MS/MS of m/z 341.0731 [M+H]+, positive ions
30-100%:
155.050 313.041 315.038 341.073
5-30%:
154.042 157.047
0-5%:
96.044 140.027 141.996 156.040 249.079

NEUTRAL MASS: 340.0648
CANDIDATE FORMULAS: C15H17ClN2O3S (+2.9 ppm), C16H10ClFN6 (+5.5 ppm), C9H17Cl2F3N4O2 (-6.6 ppm), C26H9F (-8.8 ppm), C10H19F3O5S2 (+9.5 ppm); 117 CHNOPSFCl formulas within 10 ppm
FORMULA: C15H17ClN2O3S
SMILES: CCOc1ccncc1S(=O)(=O)N(CC)c1ccccc1Cl
INSTRUMENT: Bruker timsTOF Pro 2
COLLISION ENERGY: 20 eV
CCS: 170.8
